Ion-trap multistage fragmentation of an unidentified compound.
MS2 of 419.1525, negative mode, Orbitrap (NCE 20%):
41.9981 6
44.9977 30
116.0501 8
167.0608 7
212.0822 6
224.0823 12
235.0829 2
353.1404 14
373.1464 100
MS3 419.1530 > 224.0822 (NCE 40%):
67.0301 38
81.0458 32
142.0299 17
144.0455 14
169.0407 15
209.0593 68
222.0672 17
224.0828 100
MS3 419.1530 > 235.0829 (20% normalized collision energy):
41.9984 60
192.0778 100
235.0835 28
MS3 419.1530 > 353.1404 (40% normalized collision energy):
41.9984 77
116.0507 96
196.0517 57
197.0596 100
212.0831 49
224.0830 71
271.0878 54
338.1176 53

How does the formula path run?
C23H20FN4O3- -(C10H10FNO2)-> C13H10N3O-
C23H20FN4O3- -(CH3FO2)-> C22H17N4O-
1. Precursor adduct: [M+HCOO]-
2. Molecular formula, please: C22H19FN4O
3. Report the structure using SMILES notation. N(C(=O)C1CC1c1ccc(C#N)cc1)C(c1ccccc1F)c1nccn1C
